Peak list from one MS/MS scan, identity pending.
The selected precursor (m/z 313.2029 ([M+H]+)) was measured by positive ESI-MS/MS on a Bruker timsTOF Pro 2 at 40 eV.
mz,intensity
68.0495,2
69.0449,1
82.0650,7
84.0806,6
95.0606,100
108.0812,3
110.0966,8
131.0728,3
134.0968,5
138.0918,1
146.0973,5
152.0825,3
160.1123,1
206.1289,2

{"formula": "C18H24N4O", "smiles": "c1(C)cccc(NC2CCN(C(=O)C(C)n3cccn3)CC2)c1"}
